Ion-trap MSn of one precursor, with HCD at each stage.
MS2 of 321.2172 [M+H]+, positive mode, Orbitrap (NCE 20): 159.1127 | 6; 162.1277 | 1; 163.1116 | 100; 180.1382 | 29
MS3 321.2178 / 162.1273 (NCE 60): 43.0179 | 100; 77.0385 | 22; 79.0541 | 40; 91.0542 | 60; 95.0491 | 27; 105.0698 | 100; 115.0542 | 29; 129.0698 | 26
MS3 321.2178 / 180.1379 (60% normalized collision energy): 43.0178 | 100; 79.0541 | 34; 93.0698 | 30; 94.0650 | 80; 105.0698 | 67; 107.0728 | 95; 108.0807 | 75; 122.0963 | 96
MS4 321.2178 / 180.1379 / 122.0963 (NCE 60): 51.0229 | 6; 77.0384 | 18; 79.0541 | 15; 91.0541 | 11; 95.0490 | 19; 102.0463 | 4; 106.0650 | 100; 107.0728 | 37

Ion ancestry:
C18H29N2O3+, minus C7H13NO3 gives C11H16N+
C18H29N2O3+, minus C7H11NO2 gives C11H18NO+, minus C3H6O gives C8H12N+
Question: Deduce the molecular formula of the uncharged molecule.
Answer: C18H28N2O3
Question: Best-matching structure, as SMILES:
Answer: Cc1cc2c(o1)CC(C)(C)CC2NC(=O)NC1CCC(O)CC1
